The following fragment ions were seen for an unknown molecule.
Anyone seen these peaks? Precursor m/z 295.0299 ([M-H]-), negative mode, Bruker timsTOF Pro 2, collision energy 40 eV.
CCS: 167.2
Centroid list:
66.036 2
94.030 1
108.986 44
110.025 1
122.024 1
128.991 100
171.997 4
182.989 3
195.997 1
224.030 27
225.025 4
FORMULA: C13H10ClFN2O3
SMILES: NC(=O)c1ccc(CNC(=O)c2ccc(Cl)c(F)c2)o1
NAME: 5-{[(4-chloro-3-fluorophenyl)formamido]methyl}furan-2-carboxamide
